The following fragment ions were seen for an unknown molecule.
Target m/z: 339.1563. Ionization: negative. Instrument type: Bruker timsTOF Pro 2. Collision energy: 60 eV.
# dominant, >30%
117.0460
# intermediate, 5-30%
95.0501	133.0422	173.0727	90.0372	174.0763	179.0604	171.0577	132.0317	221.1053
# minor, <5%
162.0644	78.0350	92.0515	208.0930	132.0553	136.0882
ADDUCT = [M-H]-
NEUTRAL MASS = 340.1648
PRECURSOR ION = C17H19N6O2-
FRAGMENTS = 221.1053 C10H13N4O2-; 173.0727 C10H9N2O-; 171.0577 C10H7N2O-; 133.0422 C7H5N2O-; 117.0460 C7H5N2-; 95.0501 C6H7O-; 92.0515 C6H6N-; 78.0350 C5H4N-
FORMULA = C17H20N6O2
RDBE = 11
GROUPS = amide, methoxy, pyridine, piperidine, imidazole
SMILES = COCc1n[nH]c(C2CCCCN2C(=O)c2ccc3cncn3c2)n1
NAME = 1-{imidazo[1,5-a]pyridine-6-carbonyl}-2-[3-(methoxymethyl)-1H-1,2,4-triazol-5-yl]piperidine
